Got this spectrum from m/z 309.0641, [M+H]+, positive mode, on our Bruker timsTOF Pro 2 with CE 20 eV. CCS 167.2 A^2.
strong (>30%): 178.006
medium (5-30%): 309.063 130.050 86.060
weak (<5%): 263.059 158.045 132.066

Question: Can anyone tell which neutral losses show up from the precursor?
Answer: CH2O2 (formic acid (or H2O + CO)) to 263.059
Question: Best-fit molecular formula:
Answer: C14H13ClN2O4
Question: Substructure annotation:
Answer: carboxylic acid; amide; benzene ring; indole; morpholine; aryl chloride
Question: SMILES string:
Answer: O=C(O)C1CN(C(=O)c2cc3cc(Cl)ccc3[nH]2)CCO1
